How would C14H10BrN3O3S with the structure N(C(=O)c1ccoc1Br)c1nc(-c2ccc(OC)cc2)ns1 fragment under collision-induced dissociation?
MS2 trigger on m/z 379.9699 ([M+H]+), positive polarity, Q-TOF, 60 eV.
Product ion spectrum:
strong (>30%): 172.9237 [C5H2BrO2+]
medium (5-30%): 106.9133 116.9340 [C3H2Br+] 130.9131 134.0605
weak (<5%): 104.9341 144.9291 [C4H2BrO+]
CCS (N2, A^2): 174.5
